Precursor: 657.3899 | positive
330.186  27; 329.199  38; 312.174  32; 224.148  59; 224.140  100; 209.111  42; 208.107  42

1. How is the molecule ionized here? [2M+H]+
2. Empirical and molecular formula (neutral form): C18H24N4O2
3. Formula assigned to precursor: C36H49N8O4+
4. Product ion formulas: 224.140 C11H18N3O2+; 208.107 C10H14N3O2+
5. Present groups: amide, primary amine, benzene ring, morpholine, pyrazole
6. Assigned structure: c1cccc(C(N)CC(=O)N2CCOC(C)(c3cnn(C)c3)C2)c1
7. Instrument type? Bruker timsTOF Pro 2
8. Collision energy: 40 eV
9. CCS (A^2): 251.2
